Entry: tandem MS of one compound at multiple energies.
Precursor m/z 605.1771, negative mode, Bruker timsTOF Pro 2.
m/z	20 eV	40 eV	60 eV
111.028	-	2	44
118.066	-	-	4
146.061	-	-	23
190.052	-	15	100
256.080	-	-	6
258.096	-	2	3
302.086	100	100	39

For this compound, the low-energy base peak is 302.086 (C16H16NO3S-) and the high-energy base peak is 190.052 (C10H8NO3-).
adduct: [2M-H]-
fragments: 302.086 C16H16NO3S-; 190.052 C10H8NO3-; 146.061 C9H8NO-; 111.028 C6H7S-
formula: C16H17NO3S
smiles: Cc1cc(C)c(C(=O)Nc2cccc(CCC(=O)O)c2)s1
